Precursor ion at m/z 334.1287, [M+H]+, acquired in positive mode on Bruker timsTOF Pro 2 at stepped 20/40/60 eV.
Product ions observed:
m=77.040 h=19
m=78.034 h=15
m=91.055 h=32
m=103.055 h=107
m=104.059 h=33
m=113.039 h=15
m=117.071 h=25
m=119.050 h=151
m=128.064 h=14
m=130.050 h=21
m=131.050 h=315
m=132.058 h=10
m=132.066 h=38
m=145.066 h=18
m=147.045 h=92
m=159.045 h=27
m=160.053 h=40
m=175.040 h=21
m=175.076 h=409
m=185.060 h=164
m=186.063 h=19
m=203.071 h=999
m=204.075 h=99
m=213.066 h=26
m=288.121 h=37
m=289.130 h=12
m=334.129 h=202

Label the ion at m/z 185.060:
C12H9O2+
Which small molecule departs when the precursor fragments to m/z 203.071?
C5H9NO3
Which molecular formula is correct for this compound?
C17H19NO6
Total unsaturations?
9
Predicted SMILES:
O=C(O)C1CN(C(=O)C2CC2c2ccc3c(c2)OCCO3)CCO1
